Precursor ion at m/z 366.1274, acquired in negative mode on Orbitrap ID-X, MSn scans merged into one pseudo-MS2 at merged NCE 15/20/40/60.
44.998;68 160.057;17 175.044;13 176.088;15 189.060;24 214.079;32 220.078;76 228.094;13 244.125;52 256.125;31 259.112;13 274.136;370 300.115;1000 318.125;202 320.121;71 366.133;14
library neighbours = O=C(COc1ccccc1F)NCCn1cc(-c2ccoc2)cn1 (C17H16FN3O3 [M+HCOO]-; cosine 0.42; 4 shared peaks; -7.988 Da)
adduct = [M+HCOO]-
formula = C16H17F2N3O2
fragments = 300.115 C16H15FN3O2-; 274.136 C15H17FN3O-; 220.078 C12H11FNO2-
groups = amide; benzene ring; pyrazole; aryl fluoride
smiles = C1(C(=O)Nc2cnn(C)c2)(c2ccc(F)cc2F)CCOCC1
name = 4-(2,4-difluorophenyl)-N-(1-methyl-1H-pyrazol-4-yl)oxane-4-carboxamide
